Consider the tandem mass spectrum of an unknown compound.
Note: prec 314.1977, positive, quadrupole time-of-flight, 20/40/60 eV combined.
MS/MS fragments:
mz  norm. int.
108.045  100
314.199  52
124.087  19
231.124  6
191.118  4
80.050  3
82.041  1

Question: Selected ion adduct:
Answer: [M+H]+
Question: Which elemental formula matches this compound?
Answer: C17H23N5O
Question: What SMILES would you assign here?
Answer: Cn1ccc(C(=O)N2CCCCC2c2nnc3n2CCCC3)c1
